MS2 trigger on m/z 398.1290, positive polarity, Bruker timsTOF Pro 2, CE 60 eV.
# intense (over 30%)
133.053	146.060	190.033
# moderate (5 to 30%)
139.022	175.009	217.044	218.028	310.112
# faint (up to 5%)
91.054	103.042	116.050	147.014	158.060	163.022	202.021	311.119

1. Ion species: [M+H]+
2. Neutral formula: C19H19N5O3S
3. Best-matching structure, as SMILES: c1(OC)ccc(-c2nc(C(=O)N3CCN(c4cnn(C)c4)C(=O)C3)cs2)cc1
